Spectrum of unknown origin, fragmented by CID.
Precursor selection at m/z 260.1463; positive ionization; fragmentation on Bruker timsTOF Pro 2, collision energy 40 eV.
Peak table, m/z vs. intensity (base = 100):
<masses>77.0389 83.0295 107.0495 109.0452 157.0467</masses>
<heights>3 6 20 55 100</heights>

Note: [M+H]+ assumed; M = 260.1463 - 1.0073 = 259.1390 Da.
9 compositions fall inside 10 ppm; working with C13H19F2NO2 (+2.5 ppm; RDBE 4).
Annotated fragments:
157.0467 C8H7F2O+, loss of C5H13NO
109.0452 C7H6F+, loss of C6H14FNO2
107.0495 C7H7O+, loss of C6H13F2NO
Assign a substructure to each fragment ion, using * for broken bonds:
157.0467 *Cc1cccc(OC(F)F)c1
107.0495 *Cc1cccc(O*)c1
Spectrum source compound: CC(C)N(CCO)Cc1cccc(OC(F)F)c1, C13H19F2NO2.
